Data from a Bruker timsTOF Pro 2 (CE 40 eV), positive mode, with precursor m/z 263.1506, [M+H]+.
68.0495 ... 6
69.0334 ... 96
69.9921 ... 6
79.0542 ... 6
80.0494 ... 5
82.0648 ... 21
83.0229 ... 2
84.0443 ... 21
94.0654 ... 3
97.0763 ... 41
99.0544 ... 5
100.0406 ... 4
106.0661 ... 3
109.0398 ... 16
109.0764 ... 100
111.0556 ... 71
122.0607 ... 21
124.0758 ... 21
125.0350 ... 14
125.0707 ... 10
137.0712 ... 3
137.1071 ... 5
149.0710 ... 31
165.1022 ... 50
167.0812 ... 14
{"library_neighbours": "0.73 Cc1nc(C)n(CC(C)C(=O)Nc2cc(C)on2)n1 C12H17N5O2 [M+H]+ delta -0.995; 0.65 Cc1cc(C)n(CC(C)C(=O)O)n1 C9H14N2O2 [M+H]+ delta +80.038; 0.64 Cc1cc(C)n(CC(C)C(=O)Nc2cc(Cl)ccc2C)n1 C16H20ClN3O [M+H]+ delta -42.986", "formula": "C13H18N4O2", "fragments": "165.1022 C9H13N2O+; 149.0710 C8H9N2O+; 111.0556 C5H7N2O+; 109.0764 C6H9N2+; 109.0398 C5H5N2O+; 97.0763 C5H9N2+; 84.0443 C4H6NO+; 69.0334 C4H5O+", "smiles": "Cc1cc(C)n(CC(C)C(=O)Nc2cc(C)on2)n1"}
